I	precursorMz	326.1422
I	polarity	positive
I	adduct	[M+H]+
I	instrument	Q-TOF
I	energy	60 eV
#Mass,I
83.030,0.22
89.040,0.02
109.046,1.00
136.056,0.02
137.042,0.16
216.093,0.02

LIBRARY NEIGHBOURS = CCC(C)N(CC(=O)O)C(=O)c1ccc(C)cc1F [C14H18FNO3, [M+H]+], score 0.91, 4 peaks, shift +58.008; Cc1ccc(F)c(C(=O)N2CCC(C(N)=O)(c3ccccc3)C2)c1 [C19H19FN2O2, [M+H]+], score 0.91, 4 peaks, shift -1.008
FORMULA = C17H16FN5O
SMILES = Cc1cc(F)cc(C(=O)Nc2cc(C)nn2-c2ccc(C)nn2)c1
NAME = 3-fluoro-5-methyl-N-[3-methyl-1-(6-methylpyridazin-3-yl)-1H-pyrazol-5-yl]benzamide
